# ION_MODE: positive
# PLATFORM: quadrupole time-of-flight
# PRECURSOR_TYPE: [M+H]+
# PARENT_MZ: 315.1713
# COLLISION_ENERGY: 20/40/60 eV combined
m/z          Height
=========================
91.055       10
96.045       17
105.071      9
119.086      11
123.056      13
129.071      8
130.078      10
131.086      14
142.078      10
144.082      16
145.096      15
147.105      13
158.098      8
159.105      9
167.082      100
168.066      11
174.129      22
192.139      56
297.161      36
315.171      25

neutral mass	314.1630
precursor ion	C18H23N2O3+
formula	C18H22N2O3
groups	amide, benzene ring, morpholine
smiles	Cc1ccc(C2CN(C(=O)Cc3cc(C)on3)CCO2)c(C)c1
